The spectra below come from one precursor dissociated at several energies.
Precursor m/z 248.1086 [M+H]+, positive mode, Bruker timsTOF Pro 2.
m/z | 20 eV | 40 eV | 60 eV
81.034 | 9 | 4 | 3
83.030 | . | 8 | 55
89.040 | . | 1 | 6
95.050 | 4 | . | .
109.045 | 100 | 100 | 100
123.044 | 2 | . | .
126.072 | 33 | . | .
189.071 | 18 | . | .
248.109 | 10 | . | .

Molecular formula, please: C14H14FNO2. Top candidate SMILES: O=C(CCc1ccco1)NCc1ccccc1F.
